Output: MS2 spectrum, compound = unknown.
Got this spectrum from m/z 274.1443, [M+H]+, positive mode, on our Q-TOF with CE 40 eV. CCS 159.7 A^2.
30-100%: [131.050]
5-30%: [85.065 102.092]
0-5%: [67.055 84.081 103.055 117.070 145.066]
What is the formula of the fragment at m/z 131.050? C9H7O+
Molecular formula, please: C16H19NO3
Inferred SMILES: O=C(CCc1cc2ccccc2o1)NCC1CCCO1
